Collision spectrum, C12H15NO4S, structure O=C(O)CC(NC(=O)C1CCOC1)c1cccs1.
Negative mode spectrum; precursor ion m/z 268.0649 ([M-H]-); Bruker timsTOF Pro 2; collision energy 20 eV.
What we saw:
{"peak_mz": [84.046,114.057,153.002,170.028,190.088,224.076,268.066],
 "relInt": [10.4,100.0,3.4,6.5,2.1,8.0,82.9],
 "annotation": ["C4H6NO-","C5H8NO2-","C7H5O2S-","C7H8NO2S-","","C11H14NO2S-","C12H14NO4S-"]}
